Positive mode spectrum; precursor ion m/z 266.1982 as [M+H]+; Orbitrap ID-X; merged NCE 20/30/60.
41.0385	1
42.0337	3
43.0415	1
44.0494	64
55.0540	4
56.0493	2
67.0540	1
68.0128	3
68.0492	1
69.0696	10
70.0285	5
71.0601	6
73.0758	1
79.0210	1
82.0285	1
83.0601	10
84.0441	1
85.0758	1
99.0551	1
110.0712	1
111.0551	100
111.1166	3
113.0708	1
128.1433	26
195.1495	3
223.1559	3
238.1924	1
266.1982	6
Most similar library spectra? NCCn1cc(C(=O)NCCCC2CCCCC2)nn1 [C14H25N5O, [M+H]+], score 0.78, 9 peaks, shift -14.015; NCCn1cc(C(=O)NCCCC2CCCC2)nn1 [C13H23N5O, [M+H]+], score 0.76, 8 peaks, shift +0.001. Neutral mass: 265.1903. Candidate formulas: C10H24FN5O2 (-1.8 ppm), C13H23N5O (+2.5 ppm), C11H28N3O2P (-3.7 ppm), C12H28ClN3O (-4.4 ppm). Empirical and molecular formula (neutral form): C13H23N5O. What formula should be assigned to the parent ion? C13H24N5O+. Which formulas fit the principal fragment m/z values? 223.1559 C11H19N4O+; 128.1433 C8H18N+; 111.1166 C8H15+; 70.0285 C3H4NO+; 69.0696 C5H9+; 55.0540 C4H7+; 44.0494 C2H6N+; 42.0337 C2H4N+. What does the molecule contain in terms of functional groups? amide, primary amine. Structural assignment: NCCn1cc(C(=O)NCCC2CCCCC2)nn1. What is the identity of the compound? 1-(2-aminoethyl)-N-(2-cyclohexylethyl)-1H-1,2,3-triazole-4-carboxamide.
